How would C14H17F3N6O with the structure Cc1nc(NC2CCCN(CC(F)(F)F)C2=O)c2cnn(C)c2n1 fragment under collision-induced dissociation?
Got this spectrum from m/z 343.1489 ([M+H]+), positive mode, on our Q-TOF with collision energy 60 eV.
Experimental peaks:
      m/z    Int. % Annotation
 152.0689     100.0  C6H9F3N+
 110.0218      64.4  C3H3F3N+
 147.0673      43.5
  83.0114      11.4   C2H2F3+
 164.0935       7.9  C7H10N5+
 216.1254       5.4
 150.0529       5.3  C6H7F3N+
 123.0681       4.1
 188.0936       4.0
 201.1014       3.5
 122.0720       3.3
 120.0567       3.0
 106.0404       2.6
 189.1136       2.5 C10H13N4+
 200.0933       2.5 C10H10N5+
 162.0776       2.2   C7H8N5+
CCS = 175.3
